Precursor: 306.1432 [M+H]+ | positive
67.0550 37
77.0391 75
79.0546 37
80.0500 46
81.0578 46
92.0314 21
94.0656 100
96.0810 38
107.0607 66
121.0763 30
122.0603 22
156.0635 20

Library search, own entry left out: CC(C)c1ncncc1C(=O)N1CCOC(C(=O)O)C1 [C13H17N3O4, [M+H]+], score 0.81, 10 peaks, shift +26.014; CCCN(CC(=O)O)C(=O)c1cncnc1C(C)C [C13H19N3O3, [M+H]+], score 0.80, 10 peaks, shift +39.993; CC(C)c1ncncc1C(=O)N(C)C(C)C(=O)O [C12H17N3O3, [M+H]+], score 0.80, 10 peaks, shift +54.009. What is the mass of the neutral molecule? 305.1351. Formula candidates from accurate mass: C13H18F3N3O2 (+2.7 ppm), C7H21ClFN7O3 (-6.3 ppm), C10H19N5O6 (+7.8 ppm), C8H16F5N7 (-9.2 ppm); 24 CHNOPSFCl formulas within 10 ppm. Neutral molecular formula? C13H18F3N3O2. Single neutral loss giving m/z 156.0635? C8H10N2O. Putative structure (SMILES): CCN(CC(O)C(F)(F)F)C(=O)c1cncnc1C(C)C. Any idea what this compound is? N-ethyl-4-(propan-2-yl)-N-(3,3,3-trifluoro-2-hydroxypropyl)pyrimidine-5-carboxamide. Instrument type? Bruker timsTOF Pro 2. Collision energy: 60 eV. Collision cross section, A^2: 166.7.
